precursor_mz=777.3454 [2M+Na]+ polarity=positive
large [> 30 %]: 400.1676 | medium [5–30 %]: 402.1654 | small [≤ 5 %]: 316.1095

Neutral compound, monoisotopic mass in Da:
377.1773
Elemental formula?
C19H27N3O3S
Give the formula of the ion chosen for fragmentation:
C38H54N6NaO6S2+
Instrument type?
Bruker timsTOF Pro 2
CE:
40 eV
Collision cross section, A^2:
277.5
